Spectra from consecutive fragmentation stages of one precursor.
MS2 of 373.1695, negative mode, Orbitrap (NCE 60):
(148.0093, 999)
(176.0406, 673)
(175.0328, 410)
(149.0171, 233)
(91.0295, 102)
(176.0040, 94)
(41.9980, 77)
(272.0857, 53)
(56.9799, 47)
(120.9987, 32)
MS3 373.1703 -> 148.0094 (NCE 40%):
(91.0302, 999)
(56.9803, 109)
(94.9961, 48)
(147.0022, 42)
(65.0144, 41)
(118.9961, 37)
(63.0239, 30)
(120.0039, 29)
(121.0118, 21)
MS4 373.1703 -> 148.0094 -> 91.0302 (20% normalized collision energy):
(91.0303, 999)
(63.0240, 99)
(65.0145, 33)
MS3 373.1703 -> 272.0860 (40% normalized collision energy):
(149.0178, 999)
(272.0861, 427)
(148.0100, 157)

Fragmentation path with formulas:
C19H25N4O2S- -(C12H21N2O2)-> C7H4N2S-
C19H25N4O2S- -(C5H11NO)-> C14H14N3OS-
ADDUCT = [M-H]-
FORMULA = C19H26N4O2S
SMILES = CC(NC(=O)c1ccc(-c2ccn[nH]2)s1)C1(N2CCOCC2)CCCC1
